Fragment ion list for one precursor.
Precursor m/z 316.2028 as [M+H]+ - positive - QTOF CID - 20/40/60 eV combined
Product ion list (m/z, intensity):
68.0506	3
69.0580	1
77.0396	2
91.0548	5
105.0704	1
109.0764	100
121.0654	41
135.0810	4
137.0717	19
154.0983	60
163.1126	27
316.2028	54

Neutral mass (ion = [M+H]+): 316.2028 - 1.0073 = 315.1955 Da.
Formula: C18H25N3O2, +2.7 ppm, RDBE 8 (one of 18 candidates at 10 ppm).
Fragments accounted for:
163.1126 C11H15O+, loss of C7H11N3O
154.0983 C7H12N3O+, loss of C11H14O
137.0717 C7H9N2O+, loss of C11H17NO
121.0654 C8H9O+, loss of C10H17N3O; methoxybenzyl
109.0764 C6H9N2+, loss of C12H17NO2
91.0548 C7H7+, loss of C11H19N3O2; benzyl/tropylium
Suggested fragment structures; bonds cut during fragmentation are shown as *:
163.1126 *C(C)(C)Cc1ccc(OC)cc1
154.0983 *NC(=O)Cc1c(C)n[nH]c1C
137.0717 *C(=O)Cc1c(C)n[nH]c1C
121.0654 *Cc1ccc(OC)cc1
Structure: COc1ccc(CC(C)(C)NC(=O)Cc2c(C)n[nH]c2C)cc1 (C18H25N3O2).
